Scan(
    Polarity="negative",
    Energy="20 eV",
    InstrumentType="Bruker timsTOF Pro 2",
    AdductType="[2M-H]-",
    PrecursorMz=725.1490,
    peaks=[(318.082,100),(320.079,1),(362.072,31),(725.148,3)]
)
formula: C17H15ClFN3O3
